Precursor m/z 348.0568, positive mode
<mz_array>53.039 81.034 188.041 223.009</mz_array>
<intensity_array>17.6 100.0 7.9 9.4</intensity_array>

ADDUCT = [M+H]+
NEUTRAL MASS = 347.0495
FORMULA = C16H14ClN3O2S
FRAGMENTS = 223.009 C10H8ClN2S+; 81.034 C5H5O+; 53.039 C4H5+
SMILES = O=C(Cc1csc(Nc2cccc(Cl)c2)n1)NCc1ccco1
INSTRUMENT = Orbitrap ID-X
COLLISION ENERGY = 60% (normalized)
